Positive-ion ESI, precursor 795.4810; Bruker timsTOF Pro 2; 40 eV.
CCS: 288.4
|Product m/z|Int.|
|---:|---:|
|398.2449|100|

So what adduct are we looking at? [2M+H]+. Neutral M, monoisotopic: 397.2365. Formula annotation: C23H31N3O3.
